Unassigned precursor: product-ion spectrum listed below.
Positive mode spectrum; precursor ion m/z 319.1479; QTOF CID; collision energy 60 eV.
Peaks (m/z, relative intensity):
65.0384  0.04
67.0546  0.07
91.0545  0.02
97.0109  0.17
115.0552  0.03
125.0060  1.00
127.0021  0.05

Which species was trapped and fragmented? [M+H-CH3OH]+
What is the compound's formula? C18H26N2O3S
What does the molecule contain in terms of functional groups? amide, methoxy, piperidine, thiophene
Any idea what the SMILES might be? COC(C)(C(=O)N1CCC(NC(=O)c2ccc(C)s2)CC1)C1CC1
